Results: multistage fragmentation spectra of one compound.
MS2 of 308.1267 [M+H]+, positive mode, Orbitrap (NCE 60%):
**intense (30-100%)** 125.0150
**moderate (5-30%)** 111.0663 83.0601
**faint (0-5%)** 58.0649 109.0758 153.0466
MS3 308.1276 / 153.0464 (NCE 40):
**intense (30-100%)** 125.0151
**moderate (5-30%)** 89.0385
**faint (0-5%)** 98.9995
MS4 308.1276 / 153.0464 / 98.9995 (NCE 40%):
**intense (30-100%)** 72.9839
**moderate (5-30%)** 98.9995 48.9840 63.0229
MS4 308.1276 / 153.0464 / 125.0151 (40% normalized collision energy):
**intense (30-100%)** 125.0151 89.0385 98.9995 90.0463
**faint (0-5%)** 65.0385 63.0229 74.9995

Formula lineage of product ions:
C14H19ClN5O+, minus C5H9N5O gives C9H10Cl+, minus C4H6 gives C5H4Cl+
C14H19ClN5O+, minus C5H9N5O gives C9H10Cl+, minus C2H4 gives C7H6Cl+
FORMULA: C14H18ClN5O
SMILES: CC(Cc1ccccc1Cl)C(=O)NC(C)(C)c1nn[nH]n1
